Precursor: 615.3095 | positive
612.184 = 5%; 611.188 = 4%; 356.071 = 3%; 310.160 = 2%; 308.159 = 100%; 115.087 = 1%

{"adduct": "[2M+H]+", "formula": "C13H20F3N3O2", "smiles": "CN1CCN(C(=O)NC(C2CCCC2)C(F)(F)F)CC1=O", "instrument": "Bruker timsTOF Pro 2", "collision_energy": "20 eV", "ccs": "231.2"}
